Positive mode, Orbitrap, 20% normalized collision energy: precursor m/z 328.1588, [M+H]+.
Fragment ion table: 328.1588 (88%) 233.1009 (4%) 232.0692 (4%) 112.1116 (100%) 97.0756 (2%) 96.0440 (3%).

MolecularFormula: C17H21N5S
Enter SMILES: c1ccc(-c2nnc3sc(CCN4CCCCCC4)nn23)cc1
